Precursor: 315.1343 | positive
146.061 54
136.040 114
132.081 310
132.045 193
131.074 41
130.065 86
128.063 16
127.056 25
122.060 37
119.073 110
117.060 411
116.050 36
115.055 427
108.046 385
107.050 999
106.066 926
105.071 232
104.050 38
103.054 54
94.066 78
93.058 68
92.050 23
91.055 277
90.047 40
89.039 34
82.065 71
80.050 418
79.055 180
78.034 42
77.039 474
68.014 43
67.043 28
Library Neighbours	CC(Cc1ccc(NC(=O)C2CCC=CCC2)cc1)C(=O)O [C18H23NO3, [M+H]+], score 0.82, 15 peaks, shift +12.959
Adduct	[M+H]+
Candidate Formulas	C17H18N2O4 (+1.2 ppm), C14H22ClF3O2 (+3.1 ppm), C15H23O5P (-4.1 ppm), C11H27N2O2PS2 (+5.9 ppm); 48 CHNOPSFCl formulas within 10 ppm
Formula	C17H18N2O4
Fragments	132.081 C9H10N+; 115.055 C9H7+; 108.046 C6H6NO+; 106.066 C7H8N+; 105.071 C8H9+; 91.055 C7H7+; 80.050 C5H6N+; 77.039 C6H5+
Smiles	C1CC1c1cc(C(=O)Nc2ccc(CC(C)C(=O)O)cc2)on1
Instrument	Bruker timsTOF Pro 2
Collision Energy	60 eV
Ccs	183.6
